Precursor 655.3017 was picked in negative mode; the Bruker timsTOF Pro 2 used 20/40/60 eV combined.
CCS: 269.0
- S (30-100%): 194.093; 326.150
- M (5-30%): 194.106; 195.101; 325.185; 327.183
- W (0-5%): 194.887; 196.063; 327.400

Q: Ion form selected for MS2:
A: [2M-H]-
Q: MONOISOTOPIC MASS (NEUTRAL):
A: 328.1535
Q: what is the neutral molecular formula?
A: C17H20N4O3
Q: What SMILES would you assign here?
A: Cc1cnccc1NC(=O)NC1CCN(C(=O)c2ccco2)CC1
